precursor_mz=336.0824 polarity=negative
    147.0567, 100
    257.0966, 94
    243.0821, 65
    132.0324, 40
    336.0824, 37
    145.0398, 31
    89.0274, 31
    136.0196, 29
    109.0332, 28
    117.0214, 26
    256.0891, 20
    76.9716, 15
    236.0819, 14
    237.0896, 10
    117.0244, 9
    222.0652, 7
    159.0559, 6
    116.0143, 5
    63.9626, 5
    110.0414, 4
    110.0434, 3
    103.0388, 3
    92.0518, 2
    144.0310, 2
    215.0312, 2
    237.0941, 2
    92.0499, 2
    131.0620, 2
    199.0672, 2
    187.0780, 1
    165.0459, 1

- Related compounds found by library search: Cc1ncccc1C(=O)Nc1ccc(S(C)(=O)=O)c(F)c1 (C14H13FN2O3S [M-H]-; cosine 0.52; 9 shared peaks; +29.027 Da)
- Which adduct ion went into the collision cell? [M-H]-
- Possible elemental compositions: C15H16FN3O3S (+0.1 ppm), C15H13F6NO (-1.4 ppm), C10H19F4N3OS2 (-2.6 ppm), C16H9F2N7 (+2.7 ppm), C15H11N7O3 (-7.9 ppm); 82 CHNOPSFCl formulas within 10 ppm
- Top-ranked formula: C15H16FN3O3S
- Major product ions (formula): 257.0966 C14H12FN3O-, 256.0891 C14H11FN3O-, 147.0567 C8H7N2O-, 145.0398 C8H5N2O-, 132.0324 C7H4N2O-, 117.0214 C7H3NO-, 89.0274 C6H3N-, 76.9716 CHO2S-
- Top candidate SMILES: CN(Cc1ccncc1)C(=O)c1ccc(F)c(NS(C)(=O)=O)c1
- Which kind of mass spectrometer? Bruker timsTOF Pro 2
- CE: 40 eV
- CCS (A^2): 178.0
